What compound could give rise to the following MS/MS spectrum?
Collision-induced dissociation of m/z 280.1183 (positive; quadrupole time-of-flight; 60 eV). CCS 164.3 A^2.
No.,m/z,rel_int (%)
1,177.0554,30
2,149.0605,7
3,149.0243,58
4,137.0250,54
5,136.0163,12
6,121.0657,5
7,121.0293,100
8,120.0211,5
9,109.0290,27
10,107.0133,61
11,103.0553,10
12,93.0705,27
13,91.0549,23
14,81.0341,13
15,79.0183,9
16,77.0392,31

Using [M+H]+, the arithmetic 280.1183 - 1.0073 gives 279.1110 Da for M.
Only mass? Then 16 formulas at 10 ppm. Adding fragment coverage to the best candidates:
C14H17NO5 +1.3 ppm, 89%
C8H18N5O4P +5.0 ppm, 52%
C12H14FN5O2 -7.6 ppm, 68%
C13H18N3O2P -9.5 ppm, 68%
C14H17NO5 is favoured by the fragmentation data (+1.3 ppm; RDBE 7).
My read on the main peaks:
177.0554 C10H9O3+, loss of C4H9NO2
149.0243 C8H5O3+, loss of C6H13NO2
137.0250 C7H5O3+, loss of C7H13NO2
121.0293 C7H5O2+, loss of C7H13NO3
109.0290 C6H5O2+, loss of C8H13NO3
107.0133 C6H3O2+, loss of C8H15NO3
93.0705 C7H9+, loss of C7H9NO5
91.0549 C7H7+, loss of C7H11NO5
77.0392 C6H5+, loss of C8H13NO5; phenyl
This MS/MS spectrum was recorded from COC(=O)CCNC(=O)c1ccc2c(c1)OCCCO2, which has the formula C14H17NO5.
